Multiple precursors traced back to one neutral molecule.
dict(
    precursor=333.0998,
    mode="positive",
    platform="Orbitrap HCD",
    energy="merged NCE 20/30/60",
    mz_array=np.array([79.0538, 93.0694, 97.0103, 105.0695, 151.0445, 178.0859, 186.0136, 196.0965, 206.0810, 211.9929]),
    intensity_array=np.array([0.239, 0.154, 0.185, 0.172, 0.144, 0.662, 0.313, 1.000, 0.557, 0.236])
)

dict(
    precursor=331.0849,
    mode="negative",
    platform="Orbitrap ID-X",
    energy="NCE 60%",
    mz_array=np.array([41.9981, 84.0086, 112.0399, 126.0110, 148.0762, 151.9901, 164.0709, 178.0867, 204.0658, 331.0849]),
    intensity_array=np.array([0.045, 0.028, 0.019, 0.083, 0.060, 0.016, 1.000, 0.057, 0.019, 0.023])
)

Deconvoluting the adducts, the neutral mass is 332.0925 from 333.0998 as [M+H]+, 332.0922 from 331.0849 as [M-H]-.
Question: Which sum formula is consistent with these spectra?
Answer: C17H17ClN2O3
Question: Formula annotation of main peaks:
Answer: from the [M-H]- precursor, 178.0867 C10H12NO2-; 148.0762 C9H10NO-; 126.0110 C6H5ClN-; 41.9981 CNO-
Question: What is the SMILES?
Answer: O=C(CN1C(=O)C2C3CCC(C3)C2C1=O)Nc1cccc(Cl)c1
